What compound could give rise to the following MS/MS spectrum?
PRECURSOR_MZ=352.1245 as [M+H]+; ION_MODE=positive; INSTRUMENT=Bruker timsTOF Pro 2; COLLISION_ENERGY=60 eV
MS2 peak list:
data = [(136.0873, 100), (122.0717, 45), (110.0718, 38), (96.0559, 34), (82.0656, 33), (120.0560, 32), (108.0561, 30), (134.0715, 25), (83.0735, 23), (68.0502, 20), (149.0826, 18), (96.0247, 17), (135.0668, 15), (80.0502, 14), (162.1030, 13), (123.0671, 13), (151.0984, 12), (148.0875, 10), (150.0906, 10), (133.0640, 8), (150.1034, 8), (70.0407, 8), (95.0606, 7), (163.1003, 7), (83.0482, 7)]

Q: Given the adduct [M+H]+, what is the neutral mass? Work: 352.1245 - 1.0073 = 351.1172 Da.
79 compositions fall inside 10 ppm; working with C15H18FN5O2S (+2.0 ppm; RDBE 9).
The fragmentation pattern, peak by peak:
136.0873 C7H10N3+, loss of C8H9FN2O2S
122.0717 C6H8N3+, loss of C9H11FN2O2S
110.0718 C5H8N3+, loss of C10H11FN2O2S
96.0559 C4H6N3+, loss of C11H13FN2O2S
82.0656 C5H8N+, loss of C10H11FN4O2S
Substructure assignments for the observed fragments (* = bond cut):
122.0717 *C(*)c1nncn1C1CC1
110.0718 *c1nncn1C1CC1
82.0656 *C1CCCN(*)C1
Name: 3-{[3-(4-cyclopropyl-4H-1,2,4-triazol-3-yl)piperidin-1-yl]sulfonyl}-5-fluoropyridine; Formula: C15H18FN5O2S; SMILES: O=S(=O)(c1cncc(F)c1)N1CCCC(c2nncn2C2CC2)C1
